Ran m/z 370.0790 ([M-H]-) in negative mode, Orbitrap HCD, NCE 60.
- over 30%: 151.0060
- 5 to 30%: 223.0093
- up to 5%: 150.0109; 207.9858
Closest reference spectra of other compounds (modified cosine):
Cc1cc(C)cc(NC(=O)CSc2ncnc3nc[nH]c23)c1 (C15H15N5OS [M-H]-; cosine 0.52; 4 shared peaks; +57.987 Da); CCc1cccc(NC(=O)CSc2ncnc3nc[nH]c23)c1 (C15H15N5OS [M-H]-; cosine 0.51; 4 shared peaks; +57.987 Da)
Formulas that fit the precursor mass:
C14H15F2N5O3S (-0.2 ppm), C19H18ClN3OS (+1.0 ppm), C17H20ClFNO3P (+2.5 ppm), C15H16F2N3O4P (+4.4 ppm); 62 CHNOPSFCl formulas within 5 ppm
MolecularFormula:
C19H18ClN3OS
Resolved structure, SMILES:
O=C(Cc1csc(Nc2cccc(Cl)c2)n1)NCCc1ccccc1
